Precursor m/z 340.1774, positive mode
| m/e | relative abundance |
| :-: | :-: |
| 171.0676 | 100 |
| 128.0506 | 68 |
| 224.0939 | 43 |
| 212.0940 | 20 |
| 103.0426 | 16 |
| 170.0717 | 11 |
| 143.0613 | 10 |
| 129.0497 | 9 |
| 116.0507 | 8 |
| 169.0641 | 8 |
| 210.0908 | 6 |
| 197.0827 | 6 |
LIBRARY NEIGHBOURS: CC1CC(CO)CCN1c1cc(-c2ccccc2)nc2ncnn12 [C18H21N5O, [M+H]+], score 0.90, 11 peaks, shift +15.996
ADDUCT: [M+H]+
CANDIDATE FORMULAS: C12H27Cl2N7 (-1.1 ppm), C18H21N5O2 (+1.8 ppm), C13H21F4N5O (+5.6 ppm); 33 CHNOPSFCl formulas within 10 ppm
FORMULA: C18H21N5O2
FRAGMENTS: 224.0939 C12H10N5+; 212.0940 C11H10N5+; 197.0827 C11H9N4+
SMILES: OC(CNc1cc(-c2ccccc2)nc2ncnn12)COCC1CC1
NAME: 1-(cyclopropylmethoxy)-3-({5-phenyl-[1,2,4]triazolo[1,5-a]pyrimidin-7-yl}amino)propan-2-ol
INSTRUMENT: Bruker timsTOF Pro 2
COLLISION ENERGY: 60 eV
CCS: 186.3
